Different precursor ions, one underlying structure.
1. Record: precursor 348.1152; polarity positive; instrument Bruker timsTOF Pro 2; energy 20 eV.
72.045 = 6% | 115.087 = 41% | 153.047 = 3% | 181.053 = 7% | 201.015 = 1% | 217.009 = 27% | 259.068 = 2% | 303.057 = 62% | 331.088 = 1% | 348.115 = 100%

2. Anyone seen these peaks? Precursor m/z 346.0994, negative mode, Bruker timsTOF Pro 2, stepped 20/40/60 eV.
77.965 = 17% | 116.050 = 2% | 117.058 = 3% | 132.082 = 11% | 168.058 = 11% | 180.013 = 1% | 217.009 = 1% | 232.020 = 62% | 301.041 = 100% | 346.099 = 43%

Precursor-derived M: 347.1079 from 348.1152 as [M+H]+; 347.1067 from 346.0994 as [M-H]-.
Q: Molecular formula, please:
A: C14H22ClN3O3S
Q: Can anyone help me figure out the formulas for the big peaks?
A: from the [M-H]- precursor, 301.041 C12H14ClN2O3S-, 232.020 C9H11ClNO2S-, 77.965 NO2S-
Q: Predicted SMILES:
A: CC(C)c1ccc(Cl)c(S(=O)(=O)NCCNC(=O)N(C)C)c1
